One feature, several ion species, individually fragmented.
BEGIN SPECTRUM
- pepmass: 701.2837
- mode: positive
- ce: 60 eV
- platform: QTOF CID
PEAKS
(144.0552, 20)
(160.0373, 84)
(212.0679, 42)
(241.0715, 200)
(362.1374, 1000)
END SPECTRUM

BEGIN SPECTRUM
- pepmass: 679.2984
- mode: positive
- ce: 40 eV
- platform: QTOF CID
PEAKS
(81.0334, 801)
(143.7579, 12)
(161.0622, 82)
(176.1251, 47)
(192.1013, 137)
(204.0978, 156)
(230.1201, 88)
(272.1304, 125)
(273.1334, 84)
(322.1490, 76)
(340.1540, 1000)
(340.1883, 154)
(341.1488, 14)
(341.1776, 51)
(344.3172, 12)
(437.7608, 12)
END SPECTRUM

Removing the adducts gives 339.1472 from 701.2837 as [2M+Na]+, 339.1456 from 679.2984 as [2M+H]+.
{"formula": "C20H21NO4", "fragments": "from the [2M+Na]+ precursor, 362.1374 C20H21NNaO4+; 212.0679 C11H11NNaO2+; 160.0373 C7H7NNaO2+", "smiles": "C(c1ccco1)N(Cc1ccco1)C(=O)COc1ccc(CC)cc1", "name": "2-(4-ethylphenoxy)-N,N-bis[(furan-2-yl)methyl]acetamide"}
